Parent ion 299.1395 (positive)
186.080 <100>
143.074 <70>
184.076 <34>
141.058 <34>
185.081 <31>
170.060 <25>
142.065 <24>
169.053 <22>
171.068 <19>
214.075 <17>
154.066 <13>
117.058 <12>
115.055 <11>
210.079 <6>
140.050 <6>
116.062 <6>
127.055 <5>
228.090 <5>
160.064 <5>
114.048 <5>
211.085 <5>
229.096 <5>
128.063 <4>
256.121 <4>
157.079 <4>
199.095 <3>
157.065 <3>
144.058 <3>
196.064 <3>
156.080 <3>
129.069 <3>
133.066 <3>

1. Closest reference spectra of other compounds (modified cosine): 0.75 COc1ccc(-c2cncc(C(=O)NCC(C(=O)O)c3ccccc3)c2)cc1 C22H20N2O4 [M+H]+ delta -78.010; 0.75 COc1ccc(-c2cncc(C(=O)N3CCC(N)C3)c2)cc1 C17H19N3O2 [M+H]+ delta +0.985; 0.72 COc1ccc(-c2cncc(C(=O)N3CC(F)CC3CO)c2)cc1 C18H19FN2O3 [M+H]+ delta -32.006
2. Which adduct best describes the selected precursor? [M+H]+
3. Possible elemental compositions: C17H18N2O3 (+1.6 ppm), C15H20F2N2S (+2.3 ppm), C15H17F3N2O (+9.8 ppm); 34 CHNOPSFCl formulas within 10 ppm
4. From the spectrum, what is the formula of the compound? C17H18N2O3
5. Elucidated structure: COc1ccc(-c2cncc(C(=O)NC3CCOC3)c2)cc1
6. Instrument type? Bruker timsTOF Pro 2
7. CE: 60 eV
8. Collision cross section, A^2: 180.3
